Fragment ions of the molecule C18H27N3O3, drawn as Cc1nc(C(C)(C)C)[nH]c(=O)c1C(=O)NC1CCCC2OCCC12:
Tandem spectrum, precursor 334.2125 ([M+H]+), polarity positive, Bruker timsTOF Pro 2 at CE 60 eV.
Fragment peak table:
mz,intensity
193.0977,67
125.1082,53
95.0859,21
91.0552,27
84.0810,100
81.0701,36
79.0546,62
77.0390,23
